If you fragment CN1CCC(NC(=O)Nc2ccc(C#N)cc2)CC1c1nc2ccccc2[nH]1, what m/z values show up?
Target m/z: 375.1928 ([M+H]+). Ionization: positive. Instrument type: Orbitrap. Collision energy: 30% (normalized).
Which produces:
mz_values = [96.081,119.061,257.141];
intensity_values = [1.00,0.16,0.04];
label = ["C6H10N+","C7H7N2+","C14H17N4O+"]
